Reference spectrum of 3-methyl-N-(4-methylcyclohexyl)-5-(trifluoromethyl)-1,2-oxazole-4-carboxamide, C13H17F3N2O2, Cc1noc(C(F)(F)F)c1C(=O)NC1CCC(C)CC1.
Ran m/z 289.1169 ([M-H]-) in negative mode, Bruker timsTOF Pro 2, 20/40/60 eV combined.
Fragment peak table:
<peaks>
150.0178|100
68.9950|13
221.0828|7
177.0910|6
190.1016|2
92.9931|2
</peaks>
Ion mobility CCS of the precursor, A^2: 172.7
